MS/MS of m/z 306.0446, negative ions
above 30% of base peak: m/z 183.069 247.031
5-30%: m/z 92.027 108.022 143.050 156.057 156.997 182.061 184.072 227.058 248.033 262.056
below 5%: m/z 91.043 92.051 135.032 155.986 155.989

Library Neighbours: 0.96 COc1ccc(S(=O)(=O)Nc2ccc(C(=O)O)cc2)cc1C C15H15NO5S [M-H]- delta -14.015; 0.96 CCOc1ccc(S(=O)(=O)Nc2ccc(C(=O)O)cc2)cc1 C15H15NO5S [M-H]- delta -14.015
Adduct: [M-H]-
Formula: C14H13NO5S
Fragments: 262.056 C13H12NO3S-, 247.031 C12H9NO3S-, 156.997 C6H5O3S-, 92.027 C6H4O-
Name: 4-(4-methoxybenzenesulfonamido)benzoic acid
Smiles: COc1ccc(S(=O)(=O)Nc2ccc(C(=O)O)cc2)cc1
Instrument: Bruker timsTOF Pro 2
Collision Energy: 40 eV
Ccs: 170.1
